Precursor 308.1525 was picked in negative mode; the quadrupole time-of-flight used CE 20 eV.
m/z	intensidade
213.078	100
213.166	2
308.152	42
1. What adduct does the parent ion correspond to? [M-H]-
2. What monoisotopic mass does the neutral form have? 309.1590
3. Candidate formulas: C14H28FNOS2 (+0.5 ppm), C17H19N5O (+2.6 ppm), C13H27NO5S (-3.9 ppm), C12H19F4N5 (+6.9 ppm), C16H23NO5 (+7.0 ppm); 21 CHNOPSFCl formulas within 10 ppm
4. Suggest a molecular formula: C17H19N5O
5. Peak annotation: 213.078 C11H9N4O-
6. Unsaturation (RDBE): 11
7. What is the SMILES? N#CC1(C(=O)NCCc2nc(-c3ccccc3)n[nH]2)CCCC1
